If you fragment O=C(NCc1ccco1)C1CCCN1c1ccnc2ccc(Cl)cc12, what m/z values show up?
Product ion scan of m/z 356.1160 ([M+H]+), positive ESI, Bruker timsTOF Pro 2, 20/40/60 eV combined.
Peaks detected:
163.0189 = 6
168.0688 = 4 = C11H8N2+
169.0765 = 6 = C11H9N2+
177.0346 = 37
179.0366 = 3 = C9H8ClN2+
190.0416 = 4 = C11H9ClN+
203.0376 = 45 = C11H8ClN2+
204.0452 = 20 = C14H6NO+
205.0542 = 6 = C11H10ClN2+
231.0691 = 12 = C13H12ClN2+
276.0909 = 4 = C14H15ClN3O+
356.1172 = 100 = C19H19ClN3O2+
